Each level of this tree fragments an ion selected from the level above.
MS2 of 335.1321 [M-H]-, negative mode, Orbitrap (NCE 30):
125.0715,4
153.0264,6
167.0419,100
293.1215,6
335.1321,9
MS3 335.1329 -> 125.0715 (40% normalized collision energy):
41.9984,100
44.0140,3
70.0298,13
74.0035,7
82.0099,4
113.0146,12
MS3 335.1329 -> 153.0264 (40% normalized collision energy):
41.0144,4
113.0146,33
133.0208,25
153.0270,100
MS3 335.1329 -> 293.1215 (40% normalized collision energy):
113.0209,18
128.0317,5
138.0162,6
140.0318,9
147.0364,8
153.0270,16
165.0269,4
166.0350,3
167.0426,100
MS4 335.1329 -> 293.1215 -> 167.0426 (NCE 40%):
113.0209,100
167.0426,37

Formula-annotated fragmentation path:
C16H17F2N4O2- -(C10H8F2N2O)-> C6H9N2O-
C16H17F2N4O2- -(C9H14N2O2)-> C7H3F2N2-
C16H17F2N4O2- -(C2H2O)-> C14H15F2N4O- -(C6H10N2O)-> C8H5F2N2-
formula: C16H18F2N4O2
smiles: c1nc2cc(F)c(F)cc2n1CC(=O)NC1CCN(C(C)=O)CC1
